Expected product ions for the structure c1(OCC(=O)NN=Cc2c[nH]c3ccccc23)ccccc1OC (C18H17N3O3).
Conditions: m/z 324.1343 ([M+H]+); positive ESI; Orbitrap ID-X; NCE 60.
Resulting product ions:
mass/charge|INTENSITY|Ion
116.049|34.7|C8H6N+
122.036|32.8|
130.065|41.1|C9H8N+
142.052|31.1|C9H6N2+
143.060|80.9|C9H7N2+
144.068|100.0|C9H8N2+
170.060|86.8|
172.087|25.8|C10H10N3+
